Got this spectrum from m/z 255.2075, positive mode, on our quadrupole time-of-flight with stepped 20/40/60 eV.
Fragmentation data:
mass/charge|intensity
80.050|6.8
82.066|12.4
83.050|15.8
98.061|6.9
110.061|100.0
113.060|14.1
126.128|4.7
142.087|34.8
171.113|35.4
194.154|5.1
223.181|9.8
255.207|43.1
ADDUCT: [M+H]+
NEUTRAL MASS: 254.1994
PRECURSOR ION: C14H27N2O2+
FRAGMENTS: 171.113 C8H15N2O2+; 142.087 C7H12NO2+; 110.061 C6H8NO+
FORMULA: C14H26N2O2
RDBE: 3
GROUPS: amide; methoxy; secondary amine; pyrrolidine
SMILES: COCC1(C(=O)NC2C(C)(C)C2(C)C)CCNC1
NAME: 3-(methoxymethyl)-N-(2,2,3,3-tetramethylcyclopropyl)pyrrolidine-3-carboxamide
